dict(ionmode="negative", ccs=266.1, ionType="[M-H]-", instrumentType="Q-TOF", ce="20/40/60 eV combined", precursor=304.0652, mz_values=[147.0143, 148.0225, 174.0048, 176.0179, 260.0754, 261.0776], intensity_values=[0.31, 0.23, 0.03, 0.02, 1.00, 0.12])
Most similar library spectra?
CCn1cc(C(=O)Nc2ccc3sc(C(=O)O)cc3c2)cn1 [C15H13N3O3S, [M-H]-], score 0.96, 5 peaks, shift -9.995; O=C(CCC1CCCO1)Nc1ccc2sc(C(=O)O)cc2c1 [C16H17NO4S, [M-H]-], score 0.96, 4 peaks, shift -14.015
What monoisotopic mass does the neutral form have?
305.0722
Which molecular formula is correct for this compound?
C15H15NO4S
Write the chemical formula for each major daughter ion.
260.0754 C14H14NO2S-, 148.0225 C8H6NS-
Count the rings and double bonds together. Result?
9
Substructures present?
carboxylic acid; amide; benzene ring; thiophene
What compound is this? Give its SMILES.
O=C(COCC1CC1)Nc1ccc2sc(C(=O)O)cc2c1
